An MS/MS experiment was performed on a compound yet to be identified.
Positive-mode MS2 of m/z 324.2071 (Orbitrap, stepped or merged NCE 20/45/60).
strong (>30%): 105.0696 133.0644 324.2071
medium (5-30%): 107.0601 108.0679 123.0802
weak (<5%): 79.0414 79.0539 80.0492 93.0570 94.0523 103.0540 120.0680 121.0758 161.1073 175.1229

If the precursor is [M+H]+, then M = 324.2071 - 1.0073 = 323.1998 Da.
Searched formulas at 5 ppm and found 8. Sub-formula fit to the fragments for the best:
C20H25N3O +0.2 ppm, 100%
C17H26FN3O2 -3.3 ppm, 100%
C18H30NO2P -4.9 ppm, 87%
Equal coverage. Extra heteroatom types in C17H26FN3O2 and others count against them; C20H25N3O stands (+0.2 ppm, RDBE 10).
Explaining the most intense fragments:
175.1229 C11H15N2+, loss of C9H11NO
133.0644 C9H9O+, loss of C11H17N3
108.0679 C6H8N2+, loss of C14H18NO
107.0601 C6H7N2+, loss of C14H19NO
105.0696 C8H9+, loss of C12H17N3O
79.0539 C6H7+, loss of C14H19N3O
What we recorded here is 2,5-dimethyl-N-{[1-(pyridin-4-yl)piperidin-4-yl]methyl}benzamide, with formula C20H25N3O and SMILES Cc1ccc(C)c(C(=O)NCC2CCN(c3ccncc3)CC2)c1.
